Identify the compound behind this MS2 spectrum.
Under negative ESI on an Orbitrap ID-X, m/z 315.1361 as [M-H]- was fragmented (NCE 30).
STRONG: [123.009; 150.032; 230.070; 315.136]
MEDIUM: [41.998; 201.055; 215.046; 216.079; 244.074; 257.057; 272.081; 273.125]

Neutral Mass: 316.1423
Precursor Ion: C17H19N2O4-
Fragments: 272.081 C14H12N2O4-, 230.070 C12H10N2O3-, 150.032 C8H6O3-
Diagnostic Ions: 41.998 = cyanate
Formula: C17H20N2O4
Smiles: COc1cc(C(=O)NN=Cc2ccc(C)o2)ccc1OC(C)C
